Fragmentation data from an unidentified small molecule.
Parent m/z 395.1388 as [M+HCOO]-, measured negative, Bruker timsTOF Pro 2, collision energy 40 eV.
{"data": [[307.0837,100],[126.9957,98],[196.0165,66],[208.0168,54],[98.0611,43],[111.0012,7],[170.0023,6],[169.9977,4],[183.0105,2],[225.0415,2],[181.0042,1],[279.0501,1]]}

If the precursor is [M+HCOO]-, then M = 395.1388 - 44.9982 = 350.1406 Da.
Formula: C18H23ClN2O3, +2.5 ppm, RDBE 8 (one of 73 candidates at 10 ppm).
Diagnostic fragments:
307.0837 C15H16ClN2O3-, loss of C4H8O2
208.0168 C10H7ClNO2-, loss of C9H17NO3
196.0165 C9H7ClNO2-, loss of C10H17NO3
170.0023 C7H5ClNO2-, loss of C12H19NO3
126.9957 C6H4ClO-, loss of C13H20N2O4
111.0012 C6H4Cl-, loss of C13H20N2O5
98.0611 C5H8NO-, loss of C14H16ClNO4
Rough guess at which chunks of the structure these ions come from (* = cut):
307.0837 *Oc1ccc(Cl)cc1C(=O)N1CC(NC(=O)C2CCC2)C1
208.0168 *Oc1ccc(Cl)cc1C(=O)N1CC(*)C1
126.9957 *Oc1ccc(Cl)cc1*
111.0012 *c1ccc(Cl)cc1*
Output: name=N-{1-[5-chloro-2-(propan-2-yloxy)benzoyl]azetidin-3-yl}cyclobutanecarboxamide; formula=C18H23ClN2O3; smiles=CC(C)Oc1ccc(Cl)cc1C(=O)N1CC(NC(=O)C2CCC2)C1
